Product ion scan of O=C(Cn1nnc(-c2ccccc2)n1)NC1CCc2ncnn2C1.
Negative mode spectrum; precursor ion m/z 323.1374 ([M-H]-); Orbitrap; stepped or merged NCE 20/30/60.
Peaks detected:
[41.9981;11 = CNO- | 102.0344;80 | 104.0501;28 | 117.0453;34 | 145.0514;36 = C7H5N4- | 159.0670;100 = C8H7N4- | 163.0620;36 = C7H7N4O- | 323.1369;89 = C15H15N8O-]
